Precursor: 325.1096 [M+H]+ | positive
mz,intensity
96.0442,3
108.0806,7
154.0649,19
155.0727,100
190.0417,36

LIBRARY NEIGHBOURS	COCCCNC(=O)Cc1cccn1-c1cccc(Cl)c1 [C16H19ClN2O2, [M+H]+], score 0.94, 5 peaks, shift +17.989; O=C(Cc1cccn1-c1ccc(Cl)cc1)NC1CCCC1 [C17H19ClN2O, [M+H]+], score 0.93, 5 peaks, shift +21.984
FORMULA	C19H17ClN2O
SMILES	Cc1ccccc1NC(=O)Cc1cccn1-c1ccc(Cl)cc1
INSTRUMENT	Orbitrap ID-X
COLLISION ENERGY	NCE 60%
